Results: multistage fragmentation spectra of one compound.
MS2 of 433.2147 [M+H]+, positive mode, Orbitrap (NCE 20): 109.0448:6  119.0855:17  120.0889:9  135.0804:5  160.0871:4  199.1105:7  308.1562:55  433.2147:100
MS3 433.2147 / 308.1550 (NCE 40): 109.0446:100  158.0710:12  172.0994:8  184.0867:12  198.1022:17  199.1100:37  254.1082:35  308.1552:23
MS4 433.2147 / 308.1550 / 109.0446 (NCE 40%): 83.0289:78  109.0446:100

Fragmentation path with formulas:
C24H26FN6O+, minus C5H7N3O gives C19H19FN3+, minus C12H13N3 gives C7H6F+
1. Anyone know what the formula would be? C24H25FN6O
2. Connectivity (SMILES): c1ccc2nc(N3CCC(N(C)c4nccc(=O)[nH]4)CC3)n(Cc3ccc(F)cc3)c2c1
3. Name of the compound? Mizolastine
